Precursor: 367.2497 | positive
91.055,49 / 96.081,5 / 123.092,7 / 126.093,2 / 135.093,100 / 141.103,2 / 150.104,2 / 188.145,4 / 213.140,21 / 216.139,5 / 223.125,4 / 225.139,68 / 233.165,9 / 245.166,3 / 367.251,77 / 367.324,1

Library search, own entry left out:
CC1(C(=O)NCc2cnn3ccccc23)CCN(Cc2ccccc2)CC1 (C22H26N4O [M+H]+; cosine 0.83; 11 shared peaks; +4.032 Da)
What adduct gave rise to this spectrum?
[M+H]+
Possible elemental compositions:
C22H30N4O (+1.3 ppm), C19H31FN4O2 (-1.9 ppm), C12H31FN10S (-3.7 ppm), C17H30F4N4 (+4.8 ppm), C16H35ClN4O3 (+7.2 ppm); 27 CHNOPSFCl formulas within 10 ppm
Write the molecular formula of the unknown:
C22H30N4O
Informative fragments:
91.055 = benzyl/tropylium
Elucidated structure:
CC1(C(=O)NCc2cnc3n2CCCC3)CCN(Cc2ccccc2)CC1
MS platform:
Bruker timsTOF Pro 2
CE:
40 eV
CCS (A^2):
190.2
